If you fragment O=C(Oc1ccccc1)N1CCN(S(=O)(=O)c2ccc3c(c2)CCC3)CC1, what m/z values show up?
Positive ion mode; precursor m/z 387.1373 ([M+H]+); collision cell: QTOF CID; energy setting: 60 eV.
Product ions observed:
# Abundant (>30%)
91.0541	115.0543	117.0701
# Low abundance (<5%)
113.0706	145.0761
Collision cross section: 192.4
